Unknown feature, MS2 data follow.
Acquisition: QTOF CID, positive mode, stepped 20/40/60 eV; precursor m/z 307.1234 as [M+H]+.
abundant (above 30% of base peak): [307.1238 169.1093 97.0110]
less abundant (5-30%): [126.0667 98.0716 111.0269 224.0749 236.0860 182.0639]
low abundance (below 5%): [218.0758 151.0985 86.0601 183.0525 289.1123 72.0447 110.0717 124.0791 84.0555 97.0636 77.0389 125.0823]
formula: C14H18N4O2S
smiles: Cc1n[nH]c(C2CN(C(=O)CCc3ccsc3)CCO2)n1
